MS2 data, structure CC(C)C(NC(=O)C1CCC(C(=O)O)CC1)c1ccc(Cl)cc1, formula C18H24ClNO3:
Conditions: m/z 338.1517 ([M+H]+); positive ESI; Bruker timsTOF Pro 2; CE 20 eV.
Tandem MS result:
(167.063, 999)
(125.016, 285)
(172.097, 234)
(338.152, 102)
(139.031, 30)
(137.060, 27)
(154.086, 25)
Collision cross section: 187.0
